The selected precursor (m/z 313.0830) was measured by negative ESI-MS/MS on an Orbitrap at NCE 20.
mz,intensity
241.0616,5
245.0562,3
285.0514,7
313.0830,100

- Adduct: [M-H]-
- Anyone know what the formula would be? C16H14N2O5
- Composition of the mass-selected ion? C16H13N2O5-
- MS2 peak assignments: 285.0514 C14H9N2O5-; 245.0562 C12H9N2O4-; 241.0616 C13H9N2O3-
- Structure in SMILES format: CCOC(=O)c1c(C)c(=O)oc2c1c(=O)[nH]n2-c1ccccc1
